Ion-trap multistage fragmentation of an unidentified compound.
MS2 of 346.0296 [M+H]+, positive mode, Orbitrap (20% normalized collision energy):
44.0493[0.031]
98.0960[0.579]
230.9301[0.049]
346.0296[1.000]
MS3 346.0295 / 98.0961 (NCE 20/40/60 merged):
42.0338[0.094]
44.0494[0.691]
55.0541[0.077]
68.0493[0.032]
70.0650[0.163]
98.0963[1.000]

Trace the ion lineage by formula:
C13H17INO2+, minus C7H5IO2 gives C6H12N+
{"formula": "C13H16INO2", "smiles": "CN1CCC(OC(=O)c2ccccc2I)CC1"}
